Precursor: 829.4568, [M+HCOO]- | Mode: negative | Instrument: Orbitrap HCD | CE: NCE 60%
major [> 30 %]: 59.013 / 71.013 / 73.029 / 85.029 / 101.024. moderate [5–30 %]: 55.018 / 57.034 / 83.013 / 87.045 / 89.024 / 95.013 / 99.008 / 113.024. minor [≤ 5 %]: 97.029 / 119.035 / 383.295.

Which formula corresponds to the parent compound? C41H68O14
Compound: Astragaloside III
Structure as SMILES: CC(C)(O)C1CCC(C)(C2C(O)CC3(C)C4CC(O)C5C(C)(C)C(OC6OCC(O)C(O)C6OC6OC(CO)C(O)C(O)C6O)CCC56CC46CCC23C)O1
Producing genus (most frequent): Astragalus
